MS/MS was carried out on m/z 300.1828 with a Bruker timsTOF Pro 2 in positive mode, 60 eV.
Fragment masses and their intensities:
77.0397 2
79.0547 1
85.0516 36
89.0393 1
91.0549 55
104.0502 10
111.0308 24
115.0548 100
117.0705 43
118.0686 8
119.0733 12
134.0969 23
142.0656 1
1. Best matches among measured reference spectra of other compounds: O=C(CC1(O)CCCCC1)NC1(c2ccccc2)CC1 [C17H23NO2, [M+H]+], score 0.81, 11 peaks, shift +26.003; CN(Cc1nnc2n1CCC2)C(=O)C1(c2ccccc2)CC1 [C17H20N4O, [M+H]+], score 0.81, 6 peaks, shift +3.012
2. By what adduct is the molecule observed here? [M+H]+
3. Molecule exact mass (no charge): 299.1746
4. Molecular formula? C16H21N5O
5. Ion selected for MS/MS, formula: C16H22N5O+
6. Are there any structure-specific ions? 77.0397 = phenyl
7. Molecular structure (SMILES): CC(C)(C)n1cnc(NC(=O)NC2(c3ccccc3)CC2)n1
